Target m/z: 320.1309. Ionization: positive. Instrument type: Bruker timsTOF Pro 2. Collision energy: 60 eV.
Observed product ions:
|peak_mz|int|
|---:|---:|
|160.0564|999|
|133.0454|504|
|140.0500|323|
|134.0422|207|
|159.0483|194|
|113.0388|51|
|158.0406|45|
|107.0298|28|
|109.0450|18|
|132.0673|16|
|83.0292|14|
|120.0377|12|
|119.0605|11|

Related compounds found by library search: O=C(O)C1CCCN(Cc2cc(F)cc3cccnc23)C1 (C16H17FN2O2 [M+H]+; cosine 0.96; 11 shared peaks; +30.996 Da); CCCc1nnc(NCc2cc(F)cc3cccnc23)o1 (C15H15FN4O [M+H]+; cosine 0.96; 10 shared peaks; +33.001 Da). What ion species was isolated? [M+H]+. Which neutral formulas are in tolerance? C18H14FN5 (+0.9 ppm), C13H23ClN3O2P (+6.2 ppm), C18H19F2NS (+9.4 ppm); 42 CHNOPSFCl formulas within 10 ppm. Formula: C18H14FN5. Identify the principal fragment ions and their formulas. 160.0564 C10H7FN+, 159.0483 C10H6FN+, 158.0406 C10H5FN+, 140.0500 C10H6N+, 113.0388 C9H5+. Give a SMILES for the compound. c1ccc(NCc2cc(F)cc3cccnc23)cc1-c1nnc[nH]1.
